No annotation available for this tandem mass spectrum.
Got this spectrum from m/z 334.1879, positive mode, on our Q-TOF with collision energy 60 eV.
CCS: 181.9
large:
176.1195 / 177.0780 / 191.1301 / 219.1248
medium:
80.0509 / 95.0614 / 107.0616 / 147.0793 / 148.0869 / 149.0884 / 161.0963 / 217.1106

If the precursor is [M+H]+, then M = 334.1879 - 1.0073 = 333.1806 Da.
Mass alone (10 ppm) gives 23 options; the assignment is C16H23N5O3, error +1.6 ppm, RDBE 8.
Explaining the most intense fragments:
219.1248 C11H15N4O+, loss of C5H9NO2
191.1301 C10H15N4+, loss of C6H9NO3
177.0780 C8H9N4O+, loss of C8H15NO2
176.1195 C10H14N3+, loss of C6H10N2O3
107.0616 C6H7N2+, loss of C10H17N3O3
Candidate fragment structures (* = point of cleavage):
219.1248 *C(=O)NCc1cc(C)nc(N2CCCC2)n1
191.1301 *NCc1cc(C)nc(N2CCCC2)n1
176.1195 *Cc1cc(C)nc(N2CCCC2)n1
107.0616 *Cc1cc(C)nc(*)n1
The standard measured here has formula C16H23N5O3 and structure Cc1cc(CNC(=O)N2CCC(C(=O)O)C2)nc(N2CCCC2)n1.
